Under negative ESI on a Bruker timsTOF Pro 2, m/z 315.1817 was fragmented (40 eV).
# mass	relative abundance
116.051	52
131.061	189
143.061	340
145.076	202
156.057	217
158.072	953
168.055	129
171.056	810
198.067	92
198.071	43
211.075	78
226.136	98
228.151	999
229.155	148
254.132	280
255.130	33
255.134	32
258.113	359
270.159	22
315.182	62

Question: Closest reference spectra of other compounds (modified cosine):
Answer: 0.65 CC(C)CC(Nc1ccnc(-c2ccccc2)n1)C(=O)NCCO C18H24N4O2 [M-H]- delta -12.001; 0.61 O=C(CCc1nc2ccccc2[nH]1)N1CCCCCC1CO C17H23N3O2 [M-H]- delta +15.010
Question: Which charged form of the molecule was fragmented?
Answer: [M-H]-
Question: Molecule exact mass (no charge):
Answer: 316.1899
Question: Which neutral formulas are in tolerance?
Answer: C14H28ClF3N2 (-1.1 ppm), C17H24N4O2 (-3.0 ppm), C15H23F3N4 (+4.7 ppm), C13H20N10 (+5.5 ppm); 21 CHNOPSFCl formulas within 10 ppm
Question: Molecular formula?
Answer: C17H24N4O2
Question: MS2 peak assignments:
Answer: 258.113 C13H14N4O2-, 254.132 C15H16N3O-, 228.151 C14H18N3-, 158.072 C9H8N3-, 156.057 C9H6N3-, 145.076 C9H9N2-, 143.061 C9H7N2-, 131.061 C8H7N2-
Question: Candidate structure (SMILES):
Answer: Cc1cccc2ncnc(NC(CC(C)C)C(=O)NCCO)c12
